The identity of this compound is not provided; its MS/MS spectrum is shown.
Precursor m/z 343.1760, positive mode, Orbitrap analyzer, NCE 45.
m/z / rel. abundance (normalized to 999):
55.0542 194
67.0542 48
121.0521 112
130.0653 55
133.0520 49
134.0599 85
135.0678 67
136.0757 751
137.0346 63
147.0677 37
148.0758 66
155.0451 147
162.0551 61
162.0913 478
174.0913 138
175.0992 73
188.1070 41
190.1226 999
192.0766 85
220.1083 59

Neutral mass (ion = [M+H]+): 343.1760 - 1.0073 = 342.1687 Da.
A 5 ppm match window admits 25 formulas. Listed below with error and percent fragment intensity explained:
C13H23ClN8O +1.1 ppm, 96%
C18H22N4O3 -1.4 ppm, 100%
C12H23N8O2P +1.7 ppm, 96%
C15H23FN4O4 -4.7 ppm, 100%
Tie-break: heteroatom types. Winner C18H22N4O3 (-1.4 ppm, RDBE 10); runner-up C15H23FN4O4 needs more element kinds.
Peak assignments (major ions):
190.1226 C12H16NO+, loss of C6H7N3O2
174.0913 C11H12NO+, loss of C7H11N3O2
162.0913 C10H12NO+, loss of C8H11N3O2
136.0757 C8H10NO+, loss of C10H13N3O2
55.0542 C4H7+, loss of C14H16N4O3
With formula C18H22N4O3, the structure that explains the spectrum is COc1ccccc1N1CCC(NC(=O)c2ccc(=O)n(C)n2)CC1.
